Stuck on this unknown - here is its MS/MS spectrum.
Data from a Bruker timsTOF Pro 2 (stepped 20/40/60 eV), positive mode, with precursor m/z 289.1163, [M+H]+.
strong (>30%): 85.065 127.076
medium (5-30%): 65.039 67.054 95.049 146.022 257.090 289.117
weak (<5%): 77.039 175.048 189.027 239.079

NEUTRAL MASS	288.1086
PRECURSOR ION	C13H16F3N2O2+
FRAGMENTS	257.090 C12H12F3N2O+, 127.076 C7H11O2+, 85.065 C5H9O+
NEUTRAL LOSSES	CH4O (methanol) to 257.090
FORMULA	C13H15F3N2O2
SMILES	COCCC1(C(=O)Nc2cc(C(F)(F)F)ccn2)CC1
